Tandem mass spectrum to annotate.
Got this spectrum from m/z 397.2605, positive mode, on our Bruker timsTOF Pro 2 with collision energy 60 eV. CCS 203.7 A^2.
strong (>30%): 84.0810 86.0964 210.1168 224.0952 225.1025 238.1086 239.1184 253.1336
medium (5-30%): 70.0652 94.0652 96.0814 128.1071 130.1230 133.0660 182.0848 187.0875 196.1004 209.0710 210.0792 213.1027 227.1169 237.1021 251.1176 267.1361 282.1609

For [M+H]+ the neutral molecule weighs 397.2605 - 1.0073 = 396.2532.
formula_candidates=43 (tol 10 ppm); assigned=C23H32N4O2; error=+1.8 ppm; rdbe=10
Product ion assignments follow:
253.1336 C16H17N2O+, loss of C7H16N2O
239.1184 C15H15N2O+, loss of C8H18N2O
238.1086 C15H14N2O+, loss of C8H19N2O
225.1025 C14H13N2O+, loss of C9H20N2O
224.0952 C14H12N2O+, loss of C9H21N2O
210.1168 C14H14N2+, loss of C9H19N2O2
196.1004 C13H12N2+, loss of C10H21N2O2
86.0964 C5H12N+, loss of C18H21N3O2
84.0810 C5H10N+, loss of C18H23N3O2; tetrahydropyridinium (piperidine type)
Fragment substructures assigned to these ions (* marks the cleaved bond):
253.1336 *CCC(CC*)c1nccc(-c2ccc(OC)cc2)n1
86.0964 *CN(C)C1CC1
84.0810 *CN(C)C1CC1
The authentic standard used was 1-[cyclopropyl(methyl)amino]-3-{4-[4-(4-methoxyphenyl)pyrimidin-2-yl]piperidin-1-yl}propan-2-ol, C23H32N4O2, SMILES COc1ccc(-c2ccnc(C3CCN(CC(O)CN(C)C4CC4)CC3)n2)cc1.
